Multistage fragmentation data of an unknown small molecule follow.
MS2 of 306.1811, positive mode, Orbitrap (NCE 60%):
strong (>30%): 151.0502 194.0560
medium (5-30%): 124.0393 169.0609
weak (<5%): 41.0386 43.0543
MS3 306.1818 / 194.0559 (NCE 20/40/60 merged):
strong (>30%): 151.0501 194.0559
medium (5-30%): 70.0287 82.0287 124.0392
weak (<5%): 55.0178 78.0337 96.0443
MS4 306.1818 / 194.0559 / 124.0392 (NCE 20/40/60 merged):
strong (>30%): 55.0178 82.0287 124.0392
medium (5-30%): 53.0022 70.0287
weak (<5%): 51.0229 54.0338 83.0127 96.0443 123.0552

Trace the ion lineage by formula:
C16H24N3O3+, minus C8H16 gives C8H8N3O3+
Adduct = [M+H]+
Formula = C16H23N3O3
Smiles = CCCOc1ccnc2c1c(=O)n(CCC(C)C)c(=O)n2C
